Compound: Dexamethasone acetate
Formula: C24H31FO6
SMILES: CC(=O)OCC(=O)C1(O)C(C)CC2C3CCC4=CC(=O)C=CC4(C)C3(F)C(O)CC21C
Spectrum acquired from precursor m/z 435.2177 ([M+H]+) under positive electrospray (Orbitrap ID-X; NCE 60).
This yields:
	43.0176, 74
	105.0695, 34
	119.0851, 33
	121.0644, 55
	147.0800, 100
	159.0800, 40
	171.0801, 46
	222.1033, 37
